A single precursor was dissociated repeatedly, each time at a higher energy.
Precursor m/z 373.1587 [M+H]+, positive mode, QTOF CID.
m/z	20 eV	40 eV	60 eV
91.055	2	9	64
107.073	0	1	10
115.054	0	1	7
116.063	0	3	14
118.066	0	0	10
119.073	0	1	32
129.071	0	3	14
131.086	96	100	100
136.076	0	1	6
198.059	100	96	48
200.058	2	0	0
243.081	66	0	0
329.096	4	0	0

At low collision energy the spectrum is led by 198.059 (C9H12NO2S+); at high energy, 131.086 (C10H11+) takes over.
1. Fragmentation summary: 198.059 C9H12NO2S+; 131.086 C10H11+; 129.071 C10H9+; 119.073 C8H9N+; 116.063 C9H8+; 91.055 C7H7+
2. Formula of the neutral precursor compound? C20H24N2O3S
3. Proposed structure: Cc1ccc(S(C)(=O)=O)cc1NCC(=O)NC1CCCc2ccccc21
